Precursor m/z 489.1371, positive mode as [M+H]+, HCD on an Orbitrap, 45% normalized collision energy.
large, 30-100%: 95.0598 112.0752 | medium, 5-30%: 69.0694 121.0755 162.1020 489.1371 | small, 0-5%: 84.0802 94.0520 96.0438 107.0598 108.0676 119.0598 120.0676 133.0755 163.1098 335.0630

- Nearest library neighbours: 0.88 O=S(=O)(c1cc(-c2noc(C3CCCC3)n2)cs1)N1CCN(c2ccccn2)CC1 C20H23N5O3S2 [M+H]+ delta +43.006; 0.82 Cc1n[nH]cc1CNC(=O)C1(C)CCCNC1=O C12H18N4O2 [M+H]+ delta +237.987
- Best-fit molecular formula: C21H24N6O4S2
- Seeing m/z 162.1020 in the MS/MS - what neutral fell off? C12H13N3O4S2
- Structurally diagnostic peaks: 84.0802 = tetrahydropyridinium (piperidine type)
- Best-matching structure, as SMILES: O=C(c1nnc(-c2csc(S(=O)(=O)N3CCN(c4ccccn4)CC3)c2)o1)N1CCCCC1
- Compound: 1-({4-[5-(PIPERIDINE-1-CARBONYL)-1,3,4-OXADIAZOL-2-YL]THIOPHEN-2-YL}SULFONYL)-4-(PYRIDIN-2-YL)PIPERAZINE
